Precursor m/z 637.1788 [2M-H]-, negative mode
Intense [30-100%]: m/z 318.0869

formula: C16H12F3N3O
instrument: Bruker timsTOF Pro 2
collision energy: 20 eV
ccs: 234.9
